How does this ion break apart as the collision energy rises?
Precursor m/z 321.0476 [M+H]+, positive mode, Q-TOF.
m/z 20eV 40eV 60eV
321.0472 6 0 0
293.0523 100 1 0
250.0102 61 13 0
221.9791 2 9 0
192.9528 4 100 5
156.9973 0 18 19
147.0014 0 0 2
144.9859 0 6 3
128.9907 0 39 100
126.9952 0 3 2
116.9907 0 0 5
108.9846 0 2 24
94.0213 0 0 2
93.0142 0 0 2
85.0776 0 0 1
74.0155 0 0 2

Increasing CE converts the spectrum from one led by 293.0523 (C11H15ClFN2O2S+) to one led by 128.9907 (C6H3ClF+).
FORMULA	C12H14ClFN2O3S
SMILES	CC1C(=O)NCCCN1S(=O)(=O)c1cc(Cl)ccc1F
